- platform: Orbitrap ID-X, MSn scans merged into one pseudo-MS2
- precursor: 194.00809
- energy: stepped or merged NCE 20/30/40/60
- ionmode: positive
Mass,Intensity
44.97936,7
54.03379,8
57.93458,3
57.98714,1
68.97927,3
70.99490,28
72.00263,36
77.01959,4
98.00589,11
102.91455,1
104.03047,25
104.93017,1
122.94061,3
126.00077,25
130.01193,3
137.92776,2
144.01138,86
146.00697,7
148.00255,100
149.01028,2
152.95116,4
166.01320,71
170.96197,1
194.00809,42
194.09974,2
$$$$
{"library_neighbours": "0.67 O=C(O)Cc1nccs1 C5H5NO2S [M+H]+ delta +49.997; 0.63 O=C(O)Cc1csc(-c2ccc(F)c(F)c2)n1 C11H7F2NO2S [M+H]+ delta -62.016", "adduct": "[M+H]+", "formula": "C6H5F2NO2S", "fragments": "166.01320 C5H6F2NOS+, 148.00255 C5H4F2NS+, 146.00697 C5H5FNOS+, 126.00077 C5H4NOS+, 98.00589 C4H4NS+", "rdbe": "4", "smiles": "Cc1csc(C(F)(F)C(=O)O)n1"}
